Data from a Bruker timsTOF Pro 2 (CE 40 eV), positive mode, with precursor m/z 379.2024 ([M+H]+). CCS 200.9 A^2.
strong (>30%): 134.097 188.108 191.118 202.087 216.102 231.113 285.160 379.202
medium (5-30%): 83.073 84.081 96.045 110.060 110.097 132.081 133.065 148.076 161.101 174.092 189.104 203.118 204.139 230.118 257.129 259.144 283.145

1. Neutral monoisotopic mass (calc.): 378.1943
2. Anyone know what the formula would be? C23H26N2O3
3. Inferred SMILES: Cc1cccc(C)c1N1C(=O)CC(N2CCC(c3ccc(O)cc3)CC2)C1=O
